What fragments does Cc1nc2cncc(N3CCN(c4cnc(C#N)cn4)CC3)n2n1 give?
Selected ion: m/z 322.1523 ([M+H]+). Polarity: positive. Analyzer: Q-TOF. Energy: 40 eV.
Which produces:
- +++ (30-100%): 173.083 [C9H9N4+]	176.093 [C8H10N5+]	147.067 [C7H7N4+]	123.068
- ++ (5-30%): 108.056 [C5H6N3+]	322.151 [C15H16N9+]	104.025 [C5H2N3+]
Ion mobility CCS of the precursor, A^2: 177.8
